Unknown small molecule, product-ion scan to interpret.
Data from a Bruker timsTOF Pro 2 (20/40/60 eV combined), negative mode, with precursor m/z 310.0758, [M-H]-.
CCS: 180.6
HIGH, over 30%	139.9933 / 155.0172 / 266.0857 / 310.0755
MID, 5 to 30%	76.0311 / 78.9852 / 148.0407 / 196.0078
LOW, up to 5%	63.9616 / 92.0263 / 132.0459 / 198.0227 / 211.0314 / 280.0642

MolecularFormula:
C14H17NO5S
Give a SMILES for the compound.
CC1(C(=O)O)CCN(C(=O)c2ccc(S(C)(=O)=O)cc2)C1
